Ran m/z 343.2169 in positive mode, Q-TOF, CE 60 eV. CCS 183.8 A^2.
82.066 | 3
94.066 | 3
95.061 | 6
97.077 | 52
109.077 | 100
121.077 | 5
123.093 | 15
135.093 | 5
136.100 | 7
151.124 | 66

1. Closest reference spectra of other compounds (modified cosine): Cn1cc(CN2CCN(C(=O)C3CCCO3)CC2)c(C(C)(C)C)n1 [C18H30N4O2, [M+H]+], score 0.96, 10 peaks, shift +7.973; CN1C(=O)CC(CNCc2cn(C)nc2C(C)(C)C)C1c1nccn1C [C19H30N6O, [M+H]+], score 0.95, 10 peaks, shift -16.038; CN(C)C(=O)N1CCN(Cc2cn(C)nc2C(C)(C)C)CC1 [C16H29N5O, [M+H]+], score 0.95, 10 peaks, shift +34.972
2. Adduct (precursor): [M+H]+
3. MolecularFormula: C16H30N4O2S
4. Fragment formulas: 151.124 C9H15N2+, 136.100 C8H12N2+, 123.093 C7H11N2+, 109.077 C6H9N2+, 97.077 C5H9N2+
5. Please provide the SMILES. CN(C1CCN(Cc2cn(C)nc2C(C)(C)C)CC1)S(C)(=O)=O
